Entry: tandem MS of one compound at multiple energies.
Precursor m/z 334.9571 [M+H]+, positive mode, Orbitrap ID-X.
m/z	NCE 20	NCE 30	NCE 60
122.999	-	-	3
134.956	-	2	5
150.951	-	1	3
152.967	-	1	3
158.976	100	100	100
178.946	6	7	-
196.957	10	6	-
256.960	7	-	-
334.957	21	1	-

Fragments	158.976 C7H5Cl2+
Formula	C12H9Cl3N2OS
Smiles	c1(Cl)cc(Cl)ccc1Cn1ccsc1=NC(=O)CCl
